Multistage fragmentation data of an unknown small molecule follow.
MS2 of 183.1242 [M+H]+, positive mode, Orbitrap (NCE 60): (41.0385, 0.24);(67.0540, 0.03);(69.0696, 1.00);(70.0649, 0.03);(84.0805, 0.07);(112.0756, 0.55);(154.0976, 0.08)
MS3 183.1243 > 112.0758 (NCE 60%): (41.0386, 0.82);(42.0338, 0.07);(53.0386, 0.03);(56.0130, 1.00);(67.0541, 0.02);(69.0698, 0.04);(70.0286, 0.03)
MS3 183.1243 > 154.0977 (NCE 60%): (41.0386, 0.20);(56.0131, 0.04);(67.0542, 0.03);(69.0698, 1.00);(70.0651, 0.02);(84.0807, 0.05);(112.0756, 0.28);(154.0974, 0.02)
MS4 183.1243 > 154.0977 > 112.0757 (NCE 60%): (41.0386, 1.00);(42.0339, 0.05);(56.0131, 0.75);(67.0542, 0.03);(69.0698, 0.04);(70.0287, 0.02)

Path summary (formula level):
C8H15N4O+ -(CH3N)-> C7H12N3O+ -(CH2N2)-> C6H10NO+
formula	C8H14N4O
smiles	NCc1nnc(N2CCCCC2)o1
